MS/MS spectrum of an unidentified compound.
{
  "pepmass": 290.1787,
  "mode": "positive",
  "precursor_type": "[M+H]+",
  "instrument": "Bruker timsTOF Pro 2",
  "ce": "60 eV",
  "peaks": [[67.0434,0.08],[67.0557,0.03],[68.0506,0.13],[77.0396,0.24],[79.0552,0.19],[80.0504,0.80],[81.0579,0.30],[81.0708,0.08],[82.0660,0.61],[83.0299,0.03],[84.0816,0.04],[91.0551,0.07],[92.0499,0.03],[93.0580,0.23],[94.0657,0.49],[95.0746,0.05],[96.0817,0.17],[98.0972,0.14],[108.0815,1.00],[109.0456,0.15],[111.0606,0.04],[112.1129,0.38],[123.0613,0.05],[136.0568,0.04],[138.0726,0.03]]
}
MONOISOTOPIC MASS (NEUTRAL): 289.1703. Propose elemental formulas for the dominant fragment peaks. 112.1129 C7H14N+; 96.0817 C6H10N+; 82.0660 C5H8N+; 79.0552 C6H7+; 77.0396 C6H5+. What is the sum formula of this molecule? C15H20FN5. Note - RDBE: 8. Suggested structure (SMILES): Cc1cc(-c2nnn(CCC3CCNCC3)n2)ccc1F. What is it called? 4-{2-[5-(4-fluoro-3-methylphenyl)-2H-1,2,3,4-tetrazol-2-yl]ethyl}piperidine.
